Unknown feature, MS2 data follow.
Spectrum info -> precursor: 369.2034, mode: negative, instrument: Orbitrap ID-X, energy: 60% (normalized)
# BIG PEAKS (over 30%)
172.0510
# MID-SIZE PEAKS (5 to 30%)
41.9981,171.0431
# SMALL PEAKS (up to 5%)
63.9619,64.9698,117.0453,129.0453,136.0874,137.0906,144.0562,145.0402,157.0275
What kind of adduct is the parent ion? [M-H]-. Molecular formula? C19H26N6O2. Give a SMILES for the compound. c12[nH]ncc1c(C)ccc2NC(=O)N1CCC(N2CCN(CC)C2=O)CC1.
